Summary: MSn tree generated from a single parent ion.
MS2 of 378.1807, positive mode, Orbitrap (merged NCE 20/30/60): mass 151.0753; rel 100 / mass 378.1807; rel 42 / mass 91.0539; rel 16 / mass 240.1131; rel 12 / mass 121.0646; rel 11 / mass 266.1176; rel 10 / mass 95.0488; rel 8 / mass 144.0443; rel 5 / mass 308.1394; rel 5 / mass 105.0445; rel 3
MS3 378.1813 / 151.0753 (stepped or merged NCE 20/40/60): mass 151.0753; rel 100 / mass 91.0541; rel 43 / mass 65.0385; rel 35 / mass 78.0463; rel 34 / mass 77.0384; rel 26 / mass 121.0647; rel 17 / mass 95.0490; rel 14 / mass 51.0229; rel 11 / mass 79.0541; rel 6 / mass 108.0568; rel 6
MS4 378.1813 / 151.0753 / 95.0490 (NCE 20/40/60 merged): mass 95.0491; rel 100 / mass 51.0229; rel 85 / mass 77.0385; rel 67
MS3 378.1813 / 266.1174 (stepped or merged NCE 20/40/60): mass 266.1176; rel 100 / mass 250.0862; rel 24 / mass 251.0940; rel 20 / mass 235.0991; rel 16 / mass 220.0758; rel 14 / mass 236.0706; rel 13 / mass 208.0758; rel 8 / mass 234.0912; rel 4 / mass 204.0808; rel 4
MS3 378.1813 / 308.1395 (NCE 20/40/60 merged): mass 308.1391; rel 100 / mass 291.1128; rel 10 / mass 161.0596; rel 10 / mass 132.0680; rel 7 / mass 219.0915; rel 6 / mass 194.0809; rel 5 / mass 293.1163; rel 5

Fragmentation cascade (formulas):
C22H24N3O3+, minus C13H13N3O gives C9H11O2+, minus C3H4O gives C6H7O+
C22H24N3O3+, minus C5H8N2O gives C17H16NO2+
C22H24N3O3+, minus C4H6O gives C18H18N3O2+
{"adduct": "[M+H]+", "formula": "C22H23N3O3", "smiles": "CCCc1nnc(-c2cc3ccccc3n2Cc2cc(OC)cc(OC)c2)o1"}
